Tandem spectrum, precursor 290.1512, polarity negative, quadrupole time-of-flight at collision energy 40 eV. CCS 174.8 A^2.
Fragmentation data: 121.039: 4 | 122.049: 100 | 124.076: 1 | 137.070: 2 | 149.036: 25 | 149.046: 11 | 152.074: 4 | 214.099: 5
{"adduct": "[M-H]-", "neutral_mass": "291.1583", "precursor_ion": "C15H20N3O3-", "fragments": "214.099 C12H12N3O-; 149.036 C7H5N2O2-; 122.049 C6H6N2O-", "formula": "C15H21N3O3", "smiles": "O=C1NCCCCC1CC(=O)Nc1ccc(OC)nc1C"}
